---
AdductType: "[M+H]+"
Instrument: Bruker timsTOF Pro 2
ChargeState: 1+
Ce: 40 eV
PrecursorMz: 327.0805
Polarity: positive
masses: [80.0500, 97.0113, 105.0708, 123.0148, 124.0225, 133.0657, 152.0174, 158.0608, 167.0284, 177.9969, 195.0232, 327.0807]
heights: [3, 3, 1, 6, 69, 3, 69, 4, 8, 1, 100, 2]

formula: C17H14N2O3S
smiles: O=C(NC1c2ccccc2CC1O)c1cnc(-c2ccco2)s1
